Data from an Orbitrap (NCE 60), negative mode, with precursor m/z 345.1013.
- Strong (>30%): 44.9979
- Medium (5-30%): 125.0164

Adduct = [M+HCOO]-
Formula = C17H17ClN2O
Fragments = 125.0164 C7H6Cl-
Smiles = O=C(Cc1ccc(Cl)cc1)NCc1cncc(C2CC2)c1
